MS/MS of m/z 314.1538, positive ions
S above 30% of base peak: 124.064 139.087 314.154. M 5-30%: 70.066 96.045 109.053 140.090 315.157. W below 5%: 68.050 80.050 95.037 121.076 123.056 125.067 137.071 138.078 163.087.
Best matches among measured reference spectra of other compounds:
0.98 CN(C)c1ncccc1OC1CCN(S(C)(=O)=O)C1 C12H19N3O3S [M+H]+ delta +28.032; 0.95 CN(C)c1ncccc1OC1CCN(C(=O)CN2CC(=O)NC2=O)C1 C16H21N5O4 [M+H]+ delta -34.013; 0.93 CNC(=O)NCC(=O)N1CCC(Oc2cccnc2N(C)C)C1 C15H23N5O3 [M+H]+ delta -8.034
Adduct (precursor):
[M+H]+
Formula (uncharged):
C14H23N3O3S
double_bond_equivalents:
5
functional_groups:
sulfonamide; pyridine; pyrrolidine
What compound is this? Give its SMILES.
O=S(=O)(CCC)N1CCC(Oc2cccnc2N(C)C)C1
Instrument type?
Bruker timsTOF Pro 2
Which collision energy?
stepped 20/40/60 eV
Collision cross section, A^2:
165.3
